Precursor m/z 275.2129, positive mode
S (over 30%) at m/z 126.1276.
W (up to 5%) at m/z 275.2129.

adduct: [M+H]+
candidate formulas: C14H27FN2O2 (-0.1 ppm), C15H31O2P (-2.0 ppm), C16H31ClO (-2.6 ppm), C17H26N2O (+4.0 ppm)
formula: C17H26N2O
precursor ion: C17H27N2O+
fragments: 126.1276 C8H16N+
class: Organic acids and derivatives > Carboxylic acids and derivatives > Amino acids, peptides, and analogues
smiles: c1cc(C)c(NC(=O)C2CCCCN2CCC)c(C)c1
name: Ropivacaine
instrument: Orbitrap ID-X
collision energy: NCE 30%
